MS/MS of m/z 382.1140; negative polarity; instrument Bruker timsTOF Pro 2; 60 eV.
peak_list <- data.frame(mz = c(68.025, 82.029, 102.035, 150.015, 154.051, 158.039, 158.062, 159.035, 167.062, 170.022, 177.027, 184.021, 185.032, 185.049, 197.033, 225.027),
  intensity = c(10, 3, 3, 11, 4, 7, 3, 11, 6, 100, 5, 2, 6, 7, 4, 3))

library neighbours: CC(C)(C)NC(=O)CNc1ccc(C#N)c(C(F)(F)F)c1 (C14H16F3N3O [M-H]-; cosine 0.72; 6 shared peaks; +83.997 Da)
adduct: [M+HCOO]-
candidate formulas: C15H14F3N5O (+2.2 ppm), C12H23N3O4S2 (+8.3 ppm), C17H17F2NO4 (+9.6 ppm), C15H20N3O4P (-9.9 ppm); 58 CHNOPSFCl formulas within 10 ppm
formula: C15H14F3N5O
fragments: 170.022 C8H3F3N-, 159.035 C9H4FN2-, 150.015 C8H2F2N-
groups: alcohol; aniline nitrogen; nitrile; benzene ring; pyrrolidine; trifluoromethyl
smiles: c1(N2CCC(O)(Cn3ccnn3)C2)ccc(C(F)(F)F)c(C#N)c1
